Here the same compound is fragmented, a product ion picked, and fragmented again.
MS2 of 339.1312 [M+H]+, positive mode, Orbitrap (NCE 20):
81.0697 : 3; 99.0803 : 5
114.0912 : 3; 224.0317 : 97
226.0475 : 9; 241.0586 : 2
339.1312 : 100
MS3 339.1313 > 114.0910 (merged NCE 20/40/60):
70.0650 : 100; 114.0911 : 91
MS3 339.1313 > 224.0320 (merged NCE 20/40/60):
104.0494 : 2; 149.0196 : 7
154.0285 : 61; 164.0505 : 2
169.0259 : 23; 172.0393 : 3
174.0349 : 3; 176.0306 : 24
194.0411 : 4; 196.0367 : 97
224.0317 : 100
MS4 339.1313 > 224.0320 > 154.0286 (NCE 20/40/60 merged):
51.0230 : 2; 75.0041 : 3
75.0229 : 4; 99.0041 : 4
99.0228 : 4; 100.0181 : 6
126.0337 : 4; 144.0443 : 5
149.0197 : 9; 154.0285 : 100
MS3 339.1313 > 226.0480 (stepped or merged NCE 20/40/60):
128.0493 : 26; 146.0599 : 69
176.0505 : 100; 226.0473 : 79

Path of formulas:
C17H18F3N2O2+ -(C11H6F3NO)-> C6H12NO+
C17H18F3N2O2+ -(C6H13NO)-> C11H5F3NO+ -(CHF3)-> C10H4NO+
C17H18F3N2O2+ -(C6H11NO)-> C11H7F3NO+
Based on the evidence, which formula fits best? C17H17F3N2O2. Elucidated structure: O=C(NCC1CCCOC1)c1cnc2ccccc2c1C(F)(F)F.
